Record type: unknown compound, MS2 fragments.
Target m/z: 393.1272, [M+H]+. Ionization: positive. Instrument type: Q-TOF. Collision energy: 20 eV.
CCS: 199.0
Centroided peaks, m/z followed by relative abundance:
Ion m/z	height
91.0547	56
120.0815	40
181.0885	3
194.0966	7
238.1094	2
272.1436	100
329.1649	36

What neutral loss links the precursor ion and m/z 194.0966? C8H9NO3S
Diagnostic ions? 91.0547 = benzyl/tropylium
Q: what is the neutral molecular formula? C22H20N2O3S
Hydrogen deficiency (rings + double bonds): 14
Groups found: amide; sulfonamide; benzene ring
Write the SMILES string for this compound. O=C(CNS(=O)(=O)Cc1ccccc1)Nc1ccc2c(c1)Cc1ccccc1-2
